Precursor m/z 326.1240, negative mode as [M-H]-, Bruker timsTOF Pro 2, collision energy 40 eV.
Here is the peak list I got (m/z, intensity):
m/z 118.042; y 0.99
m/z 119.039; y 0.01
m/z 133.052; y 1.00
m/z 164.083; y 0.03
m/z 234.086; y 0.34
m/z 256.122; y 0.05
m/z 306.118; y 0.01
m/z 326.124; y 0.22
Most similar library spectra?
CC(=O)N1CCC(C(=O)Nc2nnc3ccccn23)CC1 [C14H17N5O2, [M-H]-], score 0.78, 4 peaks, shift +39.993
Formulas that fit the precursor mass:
C16H20ClF2N3 (-0.3 ppm), C11H26ClN5S2 (-1.6 ppm), C14H16F3N5O (+1.8 ppm), C14H19F2N5S (-5.0 ppm), C10H23Cl2N7O (-8.7 ppm); 40 CHNOPSFCl formulas within 10 ppm
Best-fit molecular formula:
C14H16F3N5O
In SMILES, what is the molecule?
O=C(Nc1nnc2ccccn12)C1CCN(CC(F)(F)F)CC1
Title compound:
N-{[1,2,4]triazolo[4,3-a]pyridin-3-yl}-1-(2,2,2-trifluoroethyl)piperidine-4-carboxamide
